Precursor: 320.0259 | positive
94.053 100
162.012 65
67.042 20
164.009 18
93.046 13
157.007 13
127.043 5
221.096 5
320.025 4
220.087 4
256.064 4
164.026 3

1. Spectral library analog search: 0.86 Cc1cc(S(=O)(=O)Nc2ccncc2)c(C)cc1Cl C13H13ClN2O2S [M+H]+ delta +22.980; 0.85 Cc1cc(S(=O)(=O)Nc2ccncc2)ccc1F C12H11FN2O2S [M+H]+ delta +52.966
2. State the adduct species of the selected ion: [M+H]+
3. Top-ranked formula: C14H10ClN3O2S
4. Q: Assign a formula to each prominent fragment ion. 157.007 C5H5N2O2S+; 127.043 C9H5N+; 94.053 C5H6N2+; 93.046 C5H5N2+
5. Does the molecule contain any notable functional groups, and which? sulfonamide, benzene ring, pyridine, aryl chloride
6. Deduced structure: O=S(=O)(Nc1ccncc1)c1ccc(Cl)c2ncccc12
7. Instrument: Bruker timsTOF Pro 2
8. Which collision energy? 40 eV
9. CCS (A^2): 173.4
